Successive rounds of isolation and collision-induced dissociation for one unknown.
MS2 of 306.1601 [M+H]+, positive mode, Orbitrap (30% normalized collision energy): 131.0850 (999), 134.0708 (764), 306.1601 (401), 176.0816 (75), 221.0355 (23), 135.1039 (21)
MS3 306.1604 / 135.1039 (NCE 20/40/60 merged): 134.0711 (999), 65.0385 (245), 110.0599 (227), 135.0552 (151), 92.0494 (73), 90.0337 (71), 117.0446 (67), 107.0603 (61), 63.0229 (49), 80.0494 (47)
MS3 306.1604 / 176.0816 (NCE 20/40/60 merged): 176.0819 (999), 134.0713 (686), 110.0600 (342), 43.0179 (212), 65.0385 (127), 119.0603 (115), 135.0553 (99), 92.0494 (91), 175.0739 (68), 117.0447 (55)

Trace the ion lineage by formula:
C19H20N3O+, minus C10H10 gives C9H10N3O+
1. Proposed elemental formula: C19H19N3O
2. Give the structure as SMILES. Cc1cccnc1-c1noc(CC2CCCc3ccccc32)n1
